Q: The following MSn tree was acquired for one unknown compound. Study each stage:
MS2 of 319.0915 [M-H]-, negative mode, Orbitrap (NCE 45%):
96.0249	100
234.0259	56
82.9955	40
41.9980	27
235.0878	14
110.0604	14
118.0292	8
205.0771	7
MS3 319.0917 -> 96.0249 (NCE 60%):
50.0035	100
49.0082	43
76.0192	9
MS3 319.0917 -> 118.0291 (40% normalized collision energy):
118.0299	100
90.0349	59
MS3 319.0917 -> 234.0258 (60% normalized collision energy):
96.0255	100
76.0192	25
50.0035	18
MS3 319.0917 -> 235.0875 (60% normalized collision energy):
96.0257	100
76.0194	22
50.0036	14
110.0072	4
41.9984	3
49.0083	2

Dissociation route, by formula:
C16H16FN2O2S- -(C11H13NO2S)-> C5H3FN-
C16H16FN2O2S- -(C2H10FO2)-> C14H6N2S-
FORMULA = C16H17FN2O2S
SMILES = O=C(NC(c1cccs1)C1CCOCC1)c1cncc(F)c1
